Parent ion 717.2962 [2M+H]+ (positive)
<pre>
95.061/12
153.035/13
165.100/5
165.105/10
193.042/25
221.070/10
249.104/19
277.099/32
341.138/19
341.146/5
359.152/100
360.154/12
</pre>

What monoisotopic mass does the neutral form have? 358.1441
Based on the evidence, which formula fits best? C18H19FN4O3
Substructure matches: methoxy, benzene ring, pyrazole, aryl fluoride
Structure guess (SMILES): COc1ccc(-c2nnc(C3CCCOC3c3cnn(C)c3)o2)c(F)c1
Instrument: Bruker timsTOF Pro 2
CE: 60 eV
Collision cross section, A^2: 262.3
